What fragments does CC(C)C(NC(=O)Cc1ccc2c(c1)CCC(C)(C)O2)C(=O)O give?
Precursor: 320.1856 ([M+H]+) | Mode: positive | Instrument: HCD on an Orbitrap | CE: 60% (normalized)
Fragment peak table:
+++ >30%: [72.0807 [C4H10N+] 133.0649 [C9H9O+] 157.1012 [C12H13+] 175.1119 [C12H15O+]]
++ 5-30%: [55.0542 [C4H7+] 91.0542 [C7H7+] 105.0698 [C8H9+] 117.0699 [C9H9+] 119.0491 [C8H7O+] 121.0648 [C8H9O+] 137.0598]
+ <5%: [81.0698 119.0855 [C9H11+] 129.0700 [C10H9+] 142.0778 [C11H10+] 147.1169 [C11H15+] 160.0883 [C11H12O+]]
